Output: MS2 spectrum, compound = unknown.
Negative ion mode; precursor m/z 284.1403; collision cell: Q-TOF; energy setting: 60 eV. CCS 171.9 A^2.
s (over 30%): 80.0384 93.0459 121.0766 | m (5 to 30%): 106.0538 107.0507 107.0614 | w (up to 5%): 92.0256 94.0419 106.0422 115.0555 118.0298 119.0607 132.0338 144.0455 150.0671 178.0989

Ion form [M-H]-; neutral M computed as 284.1403 + 1.0073 = 285.1476.
22 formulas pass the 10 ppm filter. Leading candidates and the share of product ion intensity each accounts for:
C16H19N3O2 -0.5 ppm, 99%
C11H20ClN7 +2.5 ppm, 100%
C13H20FN3O3 -4.5 ppm, 99%
C9H16FN9O +4.9 ppm, 99%
C12H15N9 +8.9 ppm, 90%
Same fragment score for C16H19N3O2 and C11H20ClN7; reported formula C16H19N3O2 (error -0.5 ppm, RDBE 9).
Assigned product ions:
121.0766 C7H9N2-, loss of C9H9NO2
119.0607 C7H7N2-, loss of C9H11NO2
107.0614 C6H7N2-, loss of C10H11NO2
107.0507 C7H7O-, loss of C9H11N3O
106.0538 C6H6N2-, loss of C10H12NO2
93.0459 C5H5N2-, loss of C11H13NO2
80.0384 C4H4N2-, loss of C12H14NO2
Putative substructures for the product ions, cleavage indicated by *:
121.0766 *C1CCc2cncn2C1
119.0607 *C1CCc2cncn2C1
107.0614 *CCc1cncn1C*
107.0507 *Cc1cccc(O)c1
Annotation: CN(Cc1cccc(O)c1)C(=O)C1CCc2cncn2C1, C16H19N3O2
